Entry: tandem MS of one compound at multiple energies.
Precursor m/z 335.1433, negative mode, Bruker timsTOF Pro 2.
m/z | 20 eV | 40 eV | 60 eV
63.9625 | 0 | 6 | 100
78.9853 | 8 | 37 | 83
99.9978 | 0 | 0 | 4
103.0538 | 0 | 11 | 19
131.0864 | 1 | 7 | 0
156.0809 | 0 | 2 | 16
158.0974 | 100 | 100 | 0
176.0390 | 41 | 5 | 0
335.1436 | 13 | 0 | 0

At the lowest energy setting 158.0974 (C11H12N-) is the base peak; at the highest, 63.9625 (O2S-) is.
{"adduct": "[M-H]-", "formula": "C17H24N2O3S", "smiles": "CC(CCS(C)(=O)=O)NC(=O)N1CCC=C(c2ccccc2)C1"}
